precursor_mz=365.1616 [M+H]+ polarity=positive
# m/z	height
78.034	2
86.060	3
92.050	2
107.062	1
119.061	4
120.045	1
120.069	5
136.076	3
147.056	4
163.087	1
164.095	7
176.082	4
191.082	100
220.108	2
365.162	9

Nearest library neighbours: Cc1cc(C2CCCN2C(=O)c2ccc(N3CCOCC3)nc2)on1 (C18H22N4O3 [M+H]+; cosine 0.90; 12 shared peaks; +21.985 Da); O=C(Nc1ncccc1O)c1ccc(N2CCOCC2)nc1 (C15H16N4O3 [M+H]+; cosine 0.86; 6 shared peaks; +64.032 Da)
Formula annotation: C20H20N4O3
What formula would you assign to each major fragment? 191.082 C10H11N2O2+, 164.095 C9H12N2O+, 120.069 C7H8N2+
Which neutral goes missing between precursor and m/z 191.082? C10H10N2O
Write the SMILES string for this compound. O=C(NCc1cc(-c2ccccc2)on1)c1ccc(N2CCOCC2)nc1
Instrument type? Bruker timsTOF Pro 2
Which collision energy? stepped 20/40/60 eV
Collision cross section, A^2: 202.2
